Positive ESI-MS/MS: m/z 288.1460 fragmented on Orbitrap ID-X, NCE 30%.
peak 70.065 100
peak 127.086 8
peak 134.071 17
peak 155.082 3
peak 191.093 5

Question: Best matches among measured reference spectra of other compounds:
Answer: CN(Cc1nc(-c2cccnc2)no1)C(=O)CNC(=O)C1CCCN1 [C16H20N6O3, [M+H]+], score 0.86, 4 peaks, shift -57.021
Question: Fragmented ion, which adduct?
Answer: [M+H]+
Question: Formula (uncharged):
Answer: C14H17N5O2
Question: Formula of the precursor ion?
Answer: C14H18N5O2+
Question: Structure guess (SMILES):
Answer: O=C(CNC(=O)C1CCCN1)Nc1ccc2cn[nH]c2c1
